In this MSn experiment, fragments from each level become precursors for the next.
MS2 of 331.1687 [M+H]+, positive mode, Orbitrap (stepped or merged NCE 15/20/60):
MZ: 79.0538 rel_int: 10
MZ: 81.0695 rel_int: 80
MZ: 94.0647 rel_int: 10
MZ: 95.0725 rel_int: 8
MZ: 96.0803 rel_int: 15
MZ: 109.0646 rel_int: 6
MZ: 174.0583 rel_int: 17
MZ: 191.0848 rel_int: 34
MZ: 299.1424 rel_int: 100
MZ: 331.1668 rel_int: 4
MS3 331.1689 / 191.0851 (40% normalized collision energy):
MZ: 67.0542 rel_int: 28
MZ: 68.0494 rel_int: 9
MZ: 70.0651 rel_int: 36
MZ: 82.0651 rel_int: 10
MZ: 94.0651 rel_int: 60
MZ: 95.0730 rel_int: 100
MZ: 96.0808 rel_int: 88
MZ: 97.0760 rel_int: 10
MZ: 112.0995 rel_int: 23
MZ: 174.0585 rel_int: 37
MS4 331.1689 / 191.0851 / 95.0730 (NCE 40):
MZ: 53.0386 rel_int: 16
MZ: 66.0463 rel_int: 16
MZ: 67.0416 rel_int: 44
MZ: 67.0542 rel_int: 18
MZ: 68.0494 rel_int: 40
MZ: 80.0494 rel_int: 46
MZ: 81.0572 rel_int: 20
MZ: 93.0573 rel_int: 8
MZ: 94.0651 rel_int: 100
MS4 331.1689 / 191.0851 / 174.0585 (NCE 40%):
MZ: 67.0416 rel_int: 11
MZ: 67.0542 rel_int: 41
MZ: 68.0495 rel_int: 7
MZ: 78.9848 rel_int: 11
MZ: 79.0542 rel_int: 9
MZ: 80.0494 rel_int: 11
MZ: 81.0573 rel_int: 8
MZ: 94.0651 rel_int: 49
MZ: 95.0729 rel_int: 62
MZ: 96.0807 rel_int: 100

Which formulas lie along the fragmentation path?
C15H27N2O4S+, minus C8H12O2 gives C7H15N2O2S+, minus CH6NO2S gives C6H9N+
C15H27N2O4S+, minus C8H12O2 gives C7H15N2O2S+, minus H3N gives C7H12NO2S+
{"formula": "C15H26N2O4S", "smiles": "COC1(CNC(=O)C2CC=CCC2)CCN(S(C)(=O)=O)CC1"}
